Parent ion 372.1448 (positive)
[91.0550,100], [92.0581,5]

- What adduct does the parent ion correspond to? [M+H]+
- What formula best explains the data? C20H21NO6
- Structure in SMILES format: COc1cc(C(=O)N2CCOCC2C(=O)O)ccc1OCc1ccccc1
- What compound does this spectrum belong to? 4-[4-(benzyloxy)-3-methoxybenzoyl]morpholine-3-carboxylic acid
- Which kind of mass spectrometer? Bruker timsTOF Pro 2
- Collision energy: 60 eV
- CCS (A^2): 190.6
